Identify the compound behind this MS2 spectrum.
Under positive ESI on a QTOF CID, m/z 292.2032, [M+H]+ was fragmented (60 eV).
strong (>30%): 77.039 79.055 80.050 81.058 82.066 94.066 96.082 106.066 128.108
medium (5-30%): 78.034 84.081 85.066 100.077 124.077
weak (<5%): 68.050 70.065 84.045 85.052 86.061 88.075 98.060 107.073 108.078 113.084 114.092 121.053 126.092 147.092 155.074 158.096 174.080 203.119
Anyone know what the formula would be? C16H25N3O2
Which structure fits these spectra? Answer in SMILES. CCc1ccnc(C(=O)N(C)CC2CC(OC)CN2C)c1
